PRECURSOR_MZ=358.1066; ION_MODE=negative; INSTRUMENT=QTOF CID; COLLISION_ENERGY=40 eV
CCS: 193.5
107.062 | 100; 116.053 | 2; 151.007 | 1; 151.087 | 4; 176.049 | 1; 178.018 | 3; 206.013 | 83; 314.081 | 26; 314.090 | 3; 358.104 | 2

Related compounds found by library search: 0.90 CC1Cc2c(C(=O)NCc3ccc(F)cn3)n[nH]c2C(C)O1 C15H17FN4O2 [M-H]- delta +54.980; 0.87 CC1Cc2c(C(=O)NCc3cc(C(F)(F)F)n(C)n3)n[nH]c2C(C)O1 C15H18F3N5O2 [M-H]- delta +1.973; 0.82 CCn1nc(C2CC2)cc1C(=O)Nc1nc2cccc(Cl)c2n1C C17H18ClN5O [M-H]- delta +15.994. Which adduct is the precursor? [M-H]-. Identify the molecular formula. C17H18ClN5O2. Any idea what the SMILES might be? CC1Cc2c(C(=O)NCc3cn4cc(Cl)ccc4n3)n[nH]c2C(C)O1.
